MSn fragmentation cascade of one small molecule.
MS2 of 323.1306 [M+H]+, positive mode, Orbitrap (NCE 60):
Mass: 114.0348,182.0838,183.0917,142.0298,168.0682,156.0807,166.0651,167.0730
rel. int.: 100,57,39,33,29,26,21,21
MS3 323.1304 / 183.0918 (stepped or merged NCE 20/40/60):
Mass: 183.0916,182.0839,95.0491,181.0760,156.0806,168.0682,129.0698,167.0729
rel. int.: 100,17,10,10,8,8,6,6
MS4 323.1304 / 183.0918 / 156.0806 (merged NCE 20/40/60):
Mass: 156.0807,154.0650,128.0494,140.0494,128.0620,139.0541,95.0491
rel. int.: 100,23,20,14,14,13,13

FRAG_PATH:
C18H16FN4O+, minus C6H5FN2O gives C12H11N2+, minus CHN gives C11H10N+
Formula: C18H15FN4O
Smiles: c1ccccc1-n1ncc2c1CCN(C(=O)c1ccc(F)cn1)C2
